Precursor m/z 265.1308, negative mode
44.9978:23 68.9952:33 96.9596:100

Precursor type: [M-H]-. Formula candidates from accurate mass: C12H18N4O3 (+0.7 ppm), C12H26O2S2 (+2.5 ppm), C9H19FN4O4 (-3.6 ppm); 5 CHNOPSFCl formulas within 5 ppm. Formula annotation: C12H18N4O3. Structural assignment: COc1ccnc(N2CCN(C(C)C(=O)O)CC2)n1. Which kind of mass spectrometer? Orbitrap ID-X. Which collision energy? 45% (normalized).
